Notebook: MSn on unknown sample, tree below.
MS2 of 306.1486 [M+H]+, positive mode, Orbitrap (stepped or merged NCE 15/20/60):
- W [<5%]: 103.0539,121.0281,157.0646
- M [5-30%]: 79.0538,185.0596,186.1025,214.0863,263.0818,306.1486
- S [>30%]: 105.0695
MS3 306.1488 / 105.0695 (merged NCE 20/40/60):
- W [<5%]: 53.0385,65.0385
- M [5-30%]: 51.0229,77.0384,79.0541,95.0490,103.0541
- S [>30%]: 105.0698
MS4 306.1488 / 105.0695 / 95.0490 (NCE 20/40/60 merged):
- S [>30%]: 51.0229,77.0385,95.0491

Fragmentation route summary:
C20H20NO2+, minus C12H11NO2 gives C8H9+
{"formula": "C20H19NO2", "smiles": "Cc1ccc(CNC(=O)COc2cccc3ccccc23)cc1", "name": "N-(4-methylbenzyl)-2-(1-naphthyloxy)acetamide"}
